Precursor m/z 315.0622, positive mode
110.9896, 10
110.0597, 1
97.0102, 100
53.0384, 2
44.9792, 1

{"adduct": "[M+H]+", "formula": "C16H14N2OS2", "fragments": "110.9896 C5H3OS+, 97.0102 C5H5S+", "smiles": "O=C(c1ccsc1)N(Cc1ccsc1)Cc1ccccn1", "instrument": "Orbitrap ID-X", "collision_energy": "60% (normalized)"}
